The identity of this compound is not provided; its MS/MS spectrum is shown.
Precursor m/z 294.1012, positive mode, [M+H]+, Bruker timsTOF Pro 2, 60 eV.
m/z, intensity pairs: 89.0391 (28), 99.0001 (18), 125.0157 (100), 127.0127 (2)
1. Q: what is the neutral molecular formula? C14H16ClN3O2
2. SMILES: O=C1NCC2CN(Cc3ccc(Cl)cc3)CCN2C1=O
